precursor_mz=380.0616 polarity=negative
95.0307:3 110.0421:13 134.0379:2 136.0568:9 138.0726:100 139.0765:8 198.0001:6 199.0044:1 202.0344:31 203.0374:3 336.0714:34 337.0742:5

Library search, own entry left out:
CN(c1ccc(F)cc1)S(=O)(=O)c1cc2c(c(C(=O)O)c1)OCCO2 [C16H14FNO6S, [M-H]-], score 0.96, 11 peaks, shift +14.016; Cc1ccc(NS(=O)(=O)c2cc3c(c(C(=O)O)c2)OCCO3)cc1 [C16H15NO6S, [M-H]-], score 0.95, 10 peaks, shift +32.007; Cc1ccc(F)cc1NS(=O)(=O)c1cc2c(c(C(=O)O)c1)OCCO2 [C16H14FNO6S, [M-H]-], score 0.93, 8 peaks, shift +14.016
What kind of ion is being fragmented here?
[M-H]-
Candidate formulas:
C10H16FN7O4S2 (-0.1 ppm), C11H24ClNO7S2 (+1.6 ppm), C17H16FNO6S (+1.7 ppm), C11H15ClF2N7O2P (+1.9 ppm), C12H20ClF3NO5P (-8.1 ppm); 156 CHNOPSFCl formulas within 10 ppm
Suggest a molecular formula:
C17H16FNO6S
Which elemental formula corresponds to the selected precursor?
C17H15FNO6S-
Fragmentation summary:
336.0714 C16H15FNO4S-, 202.0344 C8H9FNO2S-, 138.0726 C8H9FN-
List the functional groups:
carboxylic acid; aniline nitrogen; sulfonamide; benzene ring; aryl fluoride
Which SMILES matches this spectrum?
CCN(c1cccc(F)c1)S(=O)(=O)c1cc2c(c(C(=O)O)c1)OCCO2
Instrument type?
Bruker timsTOF Pro 2
Energy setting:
20/40/60 eV combined
CCS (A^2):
187.1
